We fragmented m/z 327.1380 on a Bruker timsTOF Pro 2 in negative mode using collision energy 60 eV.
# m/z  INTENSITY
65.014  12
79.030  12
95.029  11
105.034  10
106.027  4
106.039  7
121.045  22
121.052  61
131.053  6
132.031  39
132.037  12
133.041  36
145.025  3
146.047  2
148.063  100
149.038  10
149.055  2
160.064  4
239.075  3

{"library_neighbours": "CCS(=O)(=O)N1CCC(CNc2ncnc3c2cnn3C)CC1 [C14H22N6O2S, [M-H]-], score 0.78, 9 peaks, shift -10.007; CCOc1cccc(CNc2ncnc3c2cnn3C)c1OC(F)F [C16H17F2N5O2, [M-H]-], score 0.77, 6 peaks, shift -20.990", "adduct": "[M-H]-", "formula": "C16H17FN6O", "groups": "amide, benzene ring, pyrazole, pyrimidine, aryl fluoride", "smiles": "Fc1ccc(CC(CNc2ncnc3c2cnn3C)C(N)=O)cc1"}
